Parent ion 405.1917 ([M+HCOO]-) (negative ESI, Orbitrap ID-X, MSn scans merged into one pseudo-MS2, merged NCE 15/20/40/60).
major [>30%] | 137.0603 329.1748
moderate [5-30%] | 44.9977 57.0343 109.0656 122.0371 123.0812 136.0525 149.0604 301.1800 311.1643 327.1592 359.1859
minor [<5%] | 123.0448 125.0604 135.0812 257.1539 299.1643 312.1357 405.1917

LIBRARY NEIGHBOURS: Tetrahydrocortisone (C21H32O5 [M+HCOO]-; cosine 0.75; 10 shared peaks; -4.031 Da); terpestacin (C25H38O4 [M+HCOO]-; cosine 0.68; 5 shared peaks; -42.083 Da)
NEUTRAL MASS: 360.1937
FORMULA: C21H28O5
CLASS: Lipids and lipid-like molecules > Steroids and steroid derivatives > Hydroxysteroids
NP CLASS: Terpenoids; Steroids
NAME: cortisone
SMILES: CC12CCC(=O)C=C1CCC1C2C(=O)CC2(C)C1CCC2(O)C(=O)CO
